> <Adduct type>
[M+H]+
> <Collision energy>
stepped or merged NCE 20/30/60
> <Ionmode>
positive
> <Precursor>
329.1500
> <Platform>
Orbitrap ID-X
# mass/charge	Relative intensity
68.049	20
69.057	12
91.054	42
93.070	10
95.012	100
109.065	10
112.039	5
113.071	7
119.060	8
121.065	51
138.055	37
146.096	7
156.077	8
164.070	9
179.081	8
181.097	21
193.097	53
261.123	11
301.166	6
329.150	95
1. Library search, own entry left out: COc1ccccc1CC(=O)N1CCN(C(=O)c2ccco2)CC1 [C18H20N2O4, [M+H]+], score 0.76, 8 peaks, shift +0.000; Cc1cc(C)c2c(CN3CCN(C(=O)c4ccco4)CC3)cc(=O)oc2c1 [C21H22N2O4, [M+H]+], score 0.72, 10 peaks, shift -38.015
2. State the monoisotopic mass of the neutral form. 328.1423
3. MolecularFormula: C18H20N2O4
4. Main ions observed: 193.097 C10H13N2O2+; 138.055 C7H8NO2+; 121.065 C8H9O+; 95.012 C5H3O2+; 91.054 C7H7+
5. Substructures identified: amide, benzene ring, piperazine, furan
6. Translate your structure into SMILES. Cc1ccccc1OCC(=O)N1CCN(C(=O)c2ccco2)CC1
